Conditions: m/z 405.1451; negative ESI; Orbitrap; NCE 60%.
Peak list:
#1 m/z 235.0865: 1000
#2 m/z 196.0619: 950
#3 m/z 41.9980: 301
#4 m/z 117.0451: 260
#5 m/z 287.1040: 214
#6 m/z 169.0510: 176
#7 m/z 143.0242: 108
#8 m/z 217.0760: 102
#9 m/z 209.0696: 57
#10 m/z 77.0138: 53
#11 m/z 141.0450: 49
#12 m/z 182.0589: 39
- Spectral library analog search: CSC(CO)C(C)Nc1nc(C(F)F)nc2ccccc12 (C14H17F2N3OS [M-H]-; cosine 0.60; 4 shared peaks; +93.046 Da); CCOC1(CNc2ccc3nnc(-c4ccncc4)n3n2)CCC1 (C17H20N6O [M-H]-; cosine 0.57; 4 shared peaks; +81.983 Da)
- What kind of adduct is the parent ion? [M-H]-
- Which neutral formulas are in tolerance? C15H32ClFN2O3S2 (-0.8 ppm), C13H26ClF3N6OS (-1.4 ppm), C13H28FN2O9P (+1.8 ppm), C24H18N6O (-4.5 ppm); 77 CHNOPSFCl formulas within 5 ppm
- Composition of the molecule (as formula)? C24H18N6O
- Annotate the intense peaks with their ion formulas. 287.1040 C16H11N6-, 209.0696 C11H7N5-, 196.0619 C10H6N5-, 41.9980 CNO-
- Canonical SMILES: Cc1ccccc1C(=O)Nc1ccc(-c2ccc3nnc(-c4ccccn4)n3n2)cc1
